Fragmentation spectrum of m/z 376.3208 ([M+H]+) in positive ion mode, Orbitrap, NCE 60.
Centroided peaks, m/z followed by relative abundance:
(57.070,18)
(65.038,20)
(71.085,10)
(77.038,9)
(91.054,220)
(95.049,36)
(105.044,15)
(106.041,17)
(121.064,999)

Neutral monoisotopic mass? 375.3137
Write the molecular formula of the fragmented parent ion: C24H42NO2+
Annotated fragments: 121.064 C8H9O+; 95.049 C6H7O+; 91.054 C7H7+
Assignment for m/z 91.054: C7H7+
What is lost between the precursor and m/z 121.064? C16H33NO
Do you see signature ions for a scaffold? 91.054 = benzyl/tropylium
Top-ranked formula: C24H41NO2
Anyone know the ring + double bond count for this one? 5
Name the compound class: Benzenoids > Phenol ethers
Biosynthetic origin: Fatty acids; Fatty amides
Substructures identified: amide; methoxy; benzene ring; long alkyl chain
Translate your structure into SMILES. CCCCCCCCCCCCCCCC(=O)NCc1cccc(OC)c1
Assigned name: N-(3-Methoxybenzyl)palmitamide
